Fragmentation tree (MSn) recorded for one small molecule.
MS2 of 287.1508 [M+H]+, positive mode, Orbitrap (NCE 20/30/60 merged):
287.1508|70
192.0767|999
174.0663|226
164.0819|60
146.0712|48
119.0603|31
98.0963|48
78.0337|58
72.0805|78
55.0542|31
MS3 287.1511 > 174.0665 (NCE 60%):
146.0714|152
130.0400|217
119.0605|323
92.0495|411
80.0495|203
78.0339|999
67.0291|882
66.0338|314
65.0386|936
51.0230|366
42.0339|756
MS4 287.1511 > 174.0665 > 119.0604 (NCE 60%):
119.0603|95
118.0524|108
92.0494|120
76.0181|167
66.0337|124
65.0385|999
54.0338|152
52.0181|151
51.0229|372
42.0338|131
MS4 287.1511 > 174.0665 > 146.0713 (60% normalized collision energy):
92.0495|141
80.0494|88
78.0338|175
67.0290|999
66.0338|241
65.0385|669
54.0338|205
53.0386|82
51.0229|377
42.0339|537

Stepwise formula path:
C15H19N4O2+ -(C6H11NO)-> C9H8N3O+ -(C2HNO)-> C7H7N2+
C15H19N4O2+ -(C6H11NO)-> C9H8N3O+ -(CO)-> C8H8N3+
- Which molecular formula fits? C15H18N4O2
- Elucidated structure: Cc1cc(C)n2ncc(C(=O)N3CCOCC34CC4)c2n1
